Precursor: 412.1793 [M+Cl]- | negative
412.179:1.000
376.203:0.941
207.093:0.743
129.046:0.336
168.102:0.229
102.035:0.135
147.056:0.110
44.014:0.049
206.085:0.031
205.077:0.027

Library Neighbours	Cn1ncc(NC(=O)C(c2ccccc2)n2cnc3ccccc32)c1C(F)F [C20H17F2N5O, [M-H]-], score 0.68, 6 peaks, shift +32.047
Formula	C23H27N3O2
Precursor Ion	C23H27ClN3O2-
Fragments	376.203 C23H26N3O2-, 207.093 C14H11N2-, 206.085 C14H10N2-, 168.102 C9H14NO2-, 129.046 C8H5N2-, 102.035 C7H4N-, 44.014 CH2NO-
Smiles	O=C(NC1CCCCCC1CO)C(c1ccccc1)n1cnc2ccccc21
Instrument	Orbitrap ID-X, MSn scans merged into one pseudo-MS2
Collision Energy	NCE 15/20/40/60 merged
